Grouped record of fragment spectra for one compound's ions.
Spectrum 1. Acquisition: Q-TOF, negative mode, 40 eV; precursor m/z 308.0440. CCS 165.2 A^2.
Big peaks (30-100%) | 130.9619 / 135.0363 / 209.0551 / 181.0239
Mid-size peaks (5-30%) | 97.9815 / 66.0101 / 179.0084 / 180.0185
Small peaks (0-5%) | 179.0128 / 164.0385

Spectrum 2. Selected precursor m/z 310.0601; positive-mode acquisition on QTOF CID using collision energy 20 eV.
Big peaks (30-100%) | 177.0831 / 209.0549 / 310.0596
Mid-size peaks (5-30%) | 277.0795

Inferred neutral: 309.0513 from 308.0440 as [M-H]-; 309.0528 from 310.0601 as [M+H]+
1. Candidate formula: C12H12FN5S2
2. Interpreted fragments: from the [M+H]+ precursor, 209.0549 C10H10FN2S+, 177.0831 C10H10FN2+
3. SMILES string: CCn1c(CSc2nnc(N)s2)nc2c(F)cccc21
